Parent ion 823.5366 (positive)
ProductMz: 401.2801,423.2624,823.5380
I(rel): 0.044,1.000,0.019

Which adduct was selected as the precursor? [2M+Na]+
Formula: C24H36N2O3
Annotated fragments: 423.2624 C24H36N2NaO3+
Which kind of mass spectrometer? Bruker timsTOF Pro 2
Collision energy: stepped 20/40/60 eV
CCS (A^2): 285.4
